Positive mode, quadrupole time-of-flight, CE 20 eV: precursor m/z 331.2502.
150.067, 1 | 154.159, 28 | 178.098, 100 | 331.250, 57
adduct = [M+H]+
candidate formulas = C19H30N4O (+2.9 ppm), C18H34O5 (+7.0 ppm), C16H34N4OS (-7.3 ppm); 10 CHNOPSFCl formulas within 10 ppm
formula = C19H30N4O
fragments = 178.098 C9H12N3O+; 154.159 C10H20N+
rdbe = 7
groups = urea; pyrazole
smiles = C(C1CCCCC1)N(C(=O)Nc1cc(C2CC2)n(CC)n1)C1CC1
name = 1-(cyclohexylmethyl)-1-cyclopropyl-3-(5-cyclopropyl-1-ethyl-1H-pyrazol-3-yl)urea
